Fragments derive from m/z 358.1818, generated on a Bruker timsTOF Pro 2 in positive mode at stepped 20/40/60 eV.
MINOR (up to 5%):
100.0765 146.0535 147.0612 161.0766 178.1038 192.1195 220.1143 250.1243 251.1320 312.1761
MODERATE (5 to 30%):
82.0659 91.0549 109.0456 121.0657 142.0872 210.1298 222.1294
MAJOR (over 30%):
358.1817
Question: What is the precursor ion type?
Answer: [M+H]+
Question: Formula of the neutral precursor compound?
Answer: C21H24FNO3
Question: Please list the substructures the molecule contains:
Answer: amide, alcohol, benzene ring, pyrrolidine, aryl fluoride
Question: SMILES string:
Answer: Cc1cccc(OCC(=O)N2CCC(CO)(Cc3ccc(F)cc3)C2)c1
